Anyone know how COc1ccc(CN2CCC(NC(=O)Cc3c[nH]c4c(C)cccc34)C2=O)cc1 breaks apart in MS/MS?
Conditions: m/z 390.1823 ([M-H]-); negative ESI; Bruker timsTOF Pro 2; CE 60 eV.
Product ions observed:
- 97.0414	57
- 99.0564	69
- 107.0259	32
- 120.0453	64
- 129.0583	43
- 130.0660	1000
- 132.0463	32
- 142.0663	874
- 143.0745	47
- 144.0824	964
- 146.0261	90
- 169.0547	76
- 171.0677	47
- 171.0930	37
- 191.0818	26
- 213.1034	29
CCS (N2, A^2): 188.3
